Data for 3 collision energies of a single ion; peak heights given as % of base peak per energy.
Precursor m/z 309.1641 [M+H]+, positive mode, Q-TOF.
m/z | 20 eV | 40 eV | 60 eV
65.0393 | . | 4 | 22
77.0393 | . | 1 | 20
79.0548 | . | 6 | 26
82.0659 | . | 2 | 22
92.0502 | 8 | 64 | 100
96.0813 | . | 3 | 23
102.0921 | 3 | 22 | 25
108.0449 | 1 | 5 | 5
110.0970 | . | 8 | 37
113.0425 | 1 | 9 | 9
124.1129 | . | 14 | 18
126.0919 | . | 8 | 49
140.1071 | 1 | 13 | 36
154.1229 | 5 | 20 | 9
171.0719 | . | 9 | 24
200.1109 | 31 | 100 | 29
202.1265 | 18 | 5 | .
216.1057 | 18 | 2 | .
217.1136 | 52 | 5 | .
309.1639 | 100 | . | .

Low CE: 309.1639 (C16H25N2O2S+) most intense. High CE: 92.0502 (C6H6N+) most intense.
Dominant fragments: 216.1057 C10H18NO2S+; 200.1109 C10H18NOS+; 171.0719 C8H13NOS+; 154.1229 C9H16NO+; 140.1071 C8H14NO+; 126.0919 C7H12NO+; 124.1129 C8H14N+; 110.0970 C7H12N+
Formula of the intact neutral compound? C16H24N2O2S
What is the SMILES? CCN1CCOC2(CCS(=O)(=Nc3ccccc3)CC2)C1
